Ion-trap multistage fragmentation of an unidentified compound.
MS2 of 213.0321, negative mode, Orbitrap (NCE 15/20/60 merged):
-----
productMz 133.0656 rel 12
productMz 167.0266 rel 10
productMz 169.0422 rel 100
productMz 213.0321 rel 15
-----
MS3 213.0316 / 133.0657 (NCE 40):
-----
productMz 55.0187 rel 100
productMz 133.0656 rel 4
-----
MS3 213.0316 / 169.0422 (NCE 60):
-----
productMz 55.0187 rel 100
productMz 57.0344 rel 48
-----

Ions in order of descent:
C10H10ClO3-, minus CHClO2 gives C9H9O-
C10H10ClO3-, minus CO2 gives C9H10ClO-
How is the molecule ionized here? [M-H]-
MolecularFormula: C10H11ClO3
Can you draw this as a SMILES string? CCC(O)(C(=O)O)c1cccc(Cl)c1
